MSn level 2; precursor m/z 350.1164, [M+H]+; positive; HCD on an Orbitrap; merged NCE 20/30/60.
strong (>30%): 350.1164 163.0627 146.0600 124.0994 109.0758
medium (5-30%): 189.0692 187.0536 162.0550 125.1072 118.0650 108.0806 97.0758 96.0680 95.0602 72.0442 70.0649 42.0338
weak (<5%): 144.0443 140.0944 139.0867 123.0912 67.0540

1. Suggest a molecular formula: C16H19N3O4S
2. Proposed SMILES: CCn1nc(C)c(S(=O)(=O)N2CCc3cc(C(=O)O)ccc32)c1C
